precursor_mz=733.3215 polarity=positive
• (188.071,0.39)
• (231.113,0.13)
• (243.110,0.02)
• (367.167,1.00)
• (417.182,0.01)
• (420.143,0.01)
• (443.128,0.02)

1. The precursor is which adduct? [2M+H]+
2. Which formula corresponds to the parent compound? C21H22N2O4
3. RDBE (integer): 12
4. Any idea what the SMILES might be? N1(C(=O)c2ccc3c(c2)NC(=O)C3(C)C)CCOc2cc(OC)ccc2C1
5. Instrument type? Bruker timsTOF Pro 2
6. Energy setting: stepped 20/40/60 eV
7. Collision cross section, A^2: 254.7
